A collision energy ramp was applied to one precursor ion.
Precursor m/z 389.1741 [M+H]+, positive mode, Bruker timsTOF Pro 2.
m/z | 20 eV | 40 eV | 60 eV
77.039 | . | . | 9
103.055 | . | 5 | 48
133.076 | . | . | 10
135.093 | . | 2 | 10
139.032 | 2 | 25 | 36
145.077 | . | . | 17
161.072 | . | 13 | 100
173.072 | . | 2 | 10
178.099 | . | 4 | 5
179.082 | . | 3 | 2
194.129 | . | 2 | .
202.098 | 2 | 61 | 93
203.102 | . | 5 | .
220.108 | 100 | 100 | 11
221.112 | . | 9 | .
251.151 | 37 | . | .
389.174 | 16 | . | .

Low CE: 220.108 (C11H14N3O2+) most intense. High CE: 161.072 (C9H9N2O+) most intense.
fragments: 251.151 C12H19N4O2+, 220.108 C11H14N3O2+, 202.098 C11H12N3O+, 161.072 C9H9N2O+, 139.032 C8H8Cl+, 103.055 C8H7+
formula: C20H25ClN4O2
smiles: CC(=O)NCC1CCn2ncc(C(=O)N(C)C(C)c3cccc(Cl)c3)c2C1
